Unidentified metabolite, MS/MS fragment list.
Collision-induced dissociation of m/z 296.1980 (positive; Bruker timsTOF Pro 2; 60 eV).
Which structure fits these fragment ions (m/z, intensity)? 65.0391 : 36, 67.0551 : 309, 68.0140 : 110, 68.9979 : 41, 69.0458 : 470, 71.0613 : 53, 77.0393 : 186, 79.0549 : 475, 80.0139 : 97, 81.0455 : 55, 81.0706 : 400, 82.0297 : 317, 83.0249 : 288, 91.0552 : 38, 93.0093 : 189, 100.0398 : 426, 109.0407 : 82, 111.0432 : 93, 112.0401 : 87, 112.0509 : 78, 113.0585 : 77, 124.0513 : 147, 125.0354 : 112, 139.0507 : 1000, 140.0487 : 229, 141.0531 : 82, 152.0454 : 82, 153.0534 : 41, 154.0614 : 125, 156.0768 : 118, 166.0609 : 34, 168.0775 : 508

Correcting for [M+H]+, the parent compound comes out at 296.1980 - 1.0073 = 295.1907 Da.
Candidate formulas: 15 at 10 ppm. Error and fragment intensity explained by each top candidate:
C15H25N3O3 +3.8 ppm, 96%
C13H22FN7 -4.6 ppm, 33%
C10H26ClN7O +6.7 ppm, 33%
C9H26N7O2P +7.3 ppm, 32%
C20H25NO -9.8 ppm, 31%
The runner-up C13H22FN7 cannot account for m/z 139.0507, which C15H25N3O3 explains as C6H7N2O2+.
Note: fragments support C15H25N3O3 best. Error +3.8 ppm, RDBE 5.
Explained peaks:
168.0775 C7H10N3O2+, loss of C8H16O
139.0507 C6H7N2O2+, loss of C9H19NO
81.0706 C6H9+, loss of C9H17N3O3
79.0549 C6H7+, loss of C9H19N3O3
67.0551 C5H7+, loss of C10H19N3O3
Which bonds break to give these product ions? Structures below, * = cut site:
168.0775 *CNc1nc(OC)cc(OC)n1
139.0507 *c1nc(OC)cc(OC)n1
81.0706 *C1CCC(*)CC1
79.0549 *C1CCC(*)CC1
It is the C15H25N3O3 compound drawn as COc1cc(OC)nc(NCCC2CCC(OC)CC2)n1.
